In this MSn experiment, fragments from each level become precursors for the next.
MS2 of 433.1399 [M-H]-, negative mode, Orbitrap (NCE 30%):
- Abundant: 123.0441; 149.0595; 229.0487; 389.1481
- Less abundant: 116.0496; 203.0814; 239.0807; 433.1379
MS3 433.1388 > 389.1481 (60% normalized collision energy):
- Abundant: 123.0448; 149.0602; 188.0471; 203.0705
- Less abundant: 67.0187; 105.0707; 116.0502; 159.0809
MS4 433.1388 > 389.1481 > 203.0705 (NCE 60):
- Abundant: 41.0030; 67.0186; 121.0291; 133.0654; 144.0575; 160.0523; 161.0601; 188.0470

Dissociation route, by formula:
C24H21N2O6- -(CO2)-> C23H21N2O4- -(C11H10N2O)-> C12H11O3-
FORMULA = C24H22N2O6
CLASS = Organic acids and derivatives / Carboxylic acids and derivatives
SMILES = Cc1cc(O)c2c(C)c(CC(=O)NC(Cc3c[nH]c4ccccc34)C(=O)O)c(=O)oc2c1
